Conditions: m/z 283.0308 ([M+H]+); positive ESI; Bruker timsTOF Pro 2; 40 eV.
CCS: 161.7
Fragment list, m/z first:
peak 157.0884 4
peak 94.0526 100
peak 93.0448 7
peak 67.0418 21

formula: C12H11ClN2O2S
smiles: c1c(C)ccc(S(=O)(=O)Nc2cccnc2)c1Cl
